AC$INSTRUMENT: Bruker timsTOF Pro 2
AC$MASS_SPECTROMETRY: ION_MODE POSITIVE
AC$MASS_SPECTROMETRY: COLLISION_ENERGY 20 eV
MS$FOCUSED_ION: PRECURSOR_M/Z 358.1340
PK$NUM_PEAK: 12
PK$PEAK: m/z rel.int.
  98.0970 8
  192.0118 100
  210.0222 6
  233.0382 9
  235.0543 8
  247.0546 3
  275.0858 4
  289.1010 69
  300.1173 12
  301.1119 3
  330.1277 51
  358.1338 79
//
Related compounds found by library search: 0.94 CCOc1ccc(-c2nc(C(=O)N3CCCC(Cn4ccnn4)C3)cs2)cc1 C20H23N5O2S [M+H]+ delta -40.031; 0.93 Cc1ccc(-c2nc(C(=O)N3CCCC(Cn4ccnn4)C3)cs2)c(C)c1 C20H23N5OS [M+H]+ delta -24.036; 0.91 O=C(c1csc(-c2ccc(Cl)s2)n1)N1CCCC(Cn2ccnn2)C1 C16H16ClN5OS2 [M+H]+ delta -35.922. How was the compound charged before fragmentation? [M+H]+. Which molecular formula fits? C17H19N5O2S. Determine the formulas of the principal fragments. 289.1010 C15H17N2O2S+, 233.0382 C11H9N2O2S+, 192.0118 C9H6NO2S+. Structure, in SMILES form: Cc1ccc(-c2nc(C(=O)N3CCCC(Cn4ccnn4)C3)cs2)o1.
